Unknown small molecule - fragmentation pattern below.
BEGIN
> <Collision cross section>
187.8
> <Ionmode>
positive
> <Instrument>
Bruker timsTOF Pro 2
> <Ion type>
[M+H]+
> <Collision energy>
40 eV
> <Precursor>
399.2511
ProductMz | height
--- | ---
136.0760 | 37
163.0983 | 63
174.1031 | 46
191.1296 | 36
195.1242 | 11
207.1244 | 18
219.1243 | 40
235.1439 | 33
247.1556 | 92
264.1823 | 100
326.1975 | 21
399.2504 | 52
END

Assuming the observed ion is [M+H]+, M is 399.2511 - 1.0073 = 398.2438 Da.
54 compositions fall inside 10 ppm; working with C21H30N6O2 (+2.0 ppm; RDBE 10).
Given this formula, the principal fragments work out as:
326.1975 C18H24N5O+, loss of C3H7NO
264.1823 C13H22N5O+, loss of C8H9NO
247.1556 C13H19N4O+, loss of C8H12N2O
219.1243 C11H15N4O+, loss of C10H16N2O
207.1244 C10H15N4O+, loss of C11H16N2O
191.1296 C10H15N4+, loss of C11H16N2O2
174.1031 C10H12N3+, loss of C11H19N3O2
163.0983 C8H11N4+, loss of C13H20N2O2
136.0760 C8H10NO+, loss of C13H21N5O
Everything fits COc1cc(C(C)NC2CCN(c3nc(C(=O)N(C)C)nc(C)c3C)C2)ccn1, a C21H30N6O2 molecule.
